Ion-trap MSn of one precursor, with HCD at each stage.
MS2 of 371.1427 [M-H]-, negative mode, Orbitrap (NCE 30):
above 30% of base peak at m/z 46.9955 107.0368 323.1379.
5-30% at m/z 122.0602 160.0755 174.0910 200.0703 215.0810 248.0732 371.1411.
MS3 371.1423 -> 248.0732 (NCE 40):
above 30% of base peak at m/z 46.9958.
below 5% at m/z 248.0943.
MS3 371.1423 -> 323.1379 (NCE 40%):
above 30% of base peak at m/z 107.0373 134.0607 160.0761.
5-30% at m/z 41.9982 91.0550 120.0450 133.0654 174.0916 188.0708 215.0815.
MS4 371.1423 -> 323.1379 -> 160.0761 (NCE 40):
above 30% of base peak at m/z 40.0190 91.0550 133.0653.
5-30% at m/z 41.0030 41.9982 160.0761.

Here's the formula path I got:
C20H23N2O3S- -(C4H13NOS)-> C16H10NO2-
C20H23N2O3S- -(CH4S)-> C19H19N2O3- -(C9H9NO2)-> C10H10NO-
So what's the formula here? C20H24N2O3S. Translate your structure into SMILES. COc1ccc(NC(=O)C(CCSC)NC(=O)c2ccc(C)cc2)cc1.
